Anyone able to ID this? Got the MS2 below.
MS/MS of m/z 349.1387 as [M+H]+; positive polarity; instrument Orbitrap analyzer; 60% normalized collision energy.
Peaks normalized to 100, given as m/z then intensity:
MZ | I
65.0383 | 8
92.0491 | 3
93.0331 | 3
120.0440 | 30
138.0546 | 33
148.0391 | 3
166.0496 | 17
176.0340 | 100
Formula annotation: C17H20N2O6
Name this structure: methyl 2-hydroxy-2-[1-(3-methyl-2-oxo-2,3-dihydro-1,3-benzoxazole-7-carbonyl)piperidin-4-yl]acetate
Proposed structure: COC(=O)C(O)C1CCN(C(=O)c2cccc3c2oc(=O)n3C)CC1
